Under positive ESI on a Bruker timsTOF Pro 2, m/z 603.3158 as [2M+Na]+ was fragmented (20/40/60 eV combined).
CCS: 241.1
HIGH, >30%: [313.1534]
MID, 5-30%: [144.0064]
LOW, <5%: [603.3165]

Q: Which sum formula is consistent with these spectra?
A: C16H22N2O3
Q: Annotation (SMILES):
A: O=C(c1cccnc1O)N1CCC(OC2CCCC2)CC1
Q: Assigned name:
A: 3-[4-(cyclopentyloxy)piperidine-1-carbonyl]pyridin-2-ol
